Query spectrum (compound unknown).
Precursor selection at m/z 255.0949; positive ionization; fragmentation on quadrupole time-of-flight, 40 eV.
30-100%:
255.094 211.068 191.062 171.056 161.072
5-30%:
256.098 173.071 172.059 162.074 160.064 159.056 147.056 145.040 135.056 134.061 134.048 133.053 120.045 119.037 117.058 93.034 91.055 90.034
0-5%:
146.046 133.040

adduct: [M+H]+
formula: C12H12F2N2O2
smiles: FC(F)C1CN(c2nc3ccccc3o2)CCO1
